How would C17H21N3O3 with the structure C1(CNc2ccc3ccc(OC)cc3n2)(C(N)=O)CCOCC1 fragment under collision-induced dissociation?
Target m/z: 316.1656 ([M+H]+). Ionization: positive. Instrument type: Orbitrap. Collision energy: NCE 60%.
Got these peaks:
158.0597	20	C10H8NO+
172.0630	4	C10H8N2O+
175.0864	3	C10H11N2O+
176.0704	27
187.0863	100	C11H11N2O+
201.0656	4
